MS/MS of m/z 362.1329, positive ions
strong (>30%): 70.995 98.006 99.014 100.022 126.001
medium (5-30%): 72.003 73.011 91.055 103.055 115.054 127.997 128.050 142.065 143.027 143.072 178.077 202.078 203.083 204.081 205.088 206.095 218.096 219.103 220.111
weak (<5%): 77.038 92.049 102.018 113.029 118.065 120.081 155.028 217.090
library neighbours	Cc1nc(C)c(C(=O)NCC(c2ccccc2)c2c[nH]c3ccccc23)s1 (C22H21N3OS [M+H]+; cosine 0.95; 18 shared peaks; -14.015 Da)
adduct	[M+H]+
formula	C21H19N3OS
smiles	c1cccc(C(CNC(=O)c2scnc2C)c2c[nH]c3ccccc23)c1
name	N-[2-(1H-indol-3-yl)-2-phenylethyl]-4-methyl-1,3-thiazole-5-carboxamide
instrument	Bruker timsTOF Pro 2
collision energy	60 eV
ccs	189.3
